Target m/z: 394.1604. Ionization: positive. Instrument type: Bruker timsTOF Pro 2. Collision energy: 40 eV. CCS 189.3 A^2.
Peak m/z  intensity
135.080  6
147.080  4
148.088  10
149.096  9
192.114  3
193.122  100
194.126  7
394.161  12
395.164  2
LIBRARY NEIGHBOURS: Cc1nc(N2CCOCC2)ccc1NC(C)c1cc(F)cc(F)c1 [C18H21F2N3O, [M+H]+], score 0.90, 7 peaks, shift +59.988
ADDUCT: [M+H]+
CANDIDATE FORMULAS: C19H21F6NO (+1.0 ppm), C19H24FN3O3S (+2.2 ppm), C30H19N (+3.5 ppm); 117 CHNOPSFCl formulas within 10 ppm
FORMULA: C19H24FN3O3S
NAME: N-[1-(3-fluoro-4-methanesulfonylphenyl)ethyl]-2-methyl-6-(morpholin-4-yl)pyridin-3-amine
SMILES: N1(c2ccc(NC(C)c3ccc(S(C)(=O)=O)c(F)c3)c(C)n2)CCOCC1
